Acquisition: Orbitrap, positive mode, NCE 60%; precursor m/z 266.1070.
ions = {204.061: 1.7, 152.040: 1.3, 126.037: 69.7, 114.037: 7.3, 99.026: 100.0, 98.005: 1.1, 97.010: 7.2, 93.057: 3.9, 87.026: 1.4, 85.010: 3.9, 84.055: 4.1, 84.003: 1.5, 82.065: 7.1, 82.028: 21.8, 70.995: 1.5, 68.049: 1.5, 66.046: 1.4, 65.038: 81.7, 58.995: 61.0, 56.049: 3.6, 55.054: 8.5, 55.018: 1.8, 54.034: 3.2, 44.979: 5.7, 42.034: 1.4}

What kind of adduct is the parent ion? [M+H]+. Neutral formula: C11H15N5OS. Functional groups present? amide; thiazole. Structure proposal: CCc1cnc(CN(C)C(=O)c2cnnn2C)s1. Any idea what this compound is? N-[(5-ethyl-1,3-thiazol-2-yl)methyl]-N,1-dimethyl-1H-1,2,3-triazole-5-carboxamide.
